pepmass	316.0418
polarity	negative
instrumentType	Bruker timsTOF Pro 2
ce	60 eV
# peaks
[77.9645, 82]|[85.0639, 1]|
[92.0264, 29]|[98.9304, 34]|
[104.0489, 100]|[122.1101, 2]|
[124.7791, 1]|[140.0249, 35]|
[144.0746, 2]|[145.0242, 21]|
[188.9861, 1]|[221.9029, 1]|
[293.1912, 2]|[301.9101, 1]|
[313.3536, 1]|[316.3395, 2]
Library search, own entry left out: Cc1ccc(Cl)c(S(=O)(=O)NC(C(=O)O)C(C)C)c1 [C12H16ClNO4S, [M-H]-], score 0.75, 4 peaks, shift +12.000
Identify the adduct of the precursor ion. [M-H]-
What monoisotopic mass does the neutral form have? 317.0489
Possible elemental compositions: C13H16ClNO4S (+0.7 ppm), C9H17FNO6PS (-2.4 ppm), C17H5F2N5 (-7.0 ppm), C17H8ClN5 (+7.1 ppm); 72 CHNOPSFCl formulas within 10 ppm
Which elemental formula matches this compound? C13H16ClNO4S
Give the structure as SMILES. c1(Cl)ccc(C)cc1S(=O)(=O)N1CCCC1(C)C(=O)O
